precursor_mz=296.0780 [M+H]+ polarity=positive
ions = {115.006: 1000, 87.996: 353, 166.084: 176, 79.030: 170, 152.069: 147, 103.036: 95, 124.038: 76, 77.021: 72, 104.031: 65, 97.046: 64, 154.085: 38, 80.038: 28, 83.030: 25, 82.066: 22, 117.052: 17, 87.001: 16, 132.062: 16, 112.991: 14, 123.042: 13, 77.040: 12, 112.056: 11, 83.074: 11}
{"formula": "C11H13ClF3N3O", "fragments": "166.084 C7H11F3N+; 152.069 C6H9F3N+; 115.006 C4H4ClN2+", "smiles": "O=C(Cn1cc(Cl)cn1)N1CCCC(C(F)(F)F)C1", "instrument": "Bruker timsTOF Pro 2", "collision_energy": "60 eV", "ccs": "158.5"}
